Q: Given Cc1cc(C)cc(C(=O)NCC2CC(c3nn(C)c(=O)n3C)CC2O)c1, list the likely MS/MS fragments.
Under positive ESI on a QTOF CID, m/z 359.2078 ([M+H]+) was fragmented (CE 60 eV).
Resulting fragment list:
strong (>30%): 105.070 [C8H9+] 133.065 [C9H9O+]
medium (5-30%): 77.039 [C6H5+] 79.054 [C6H7+] 103.055 [C8H7+]
CCS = 192.9
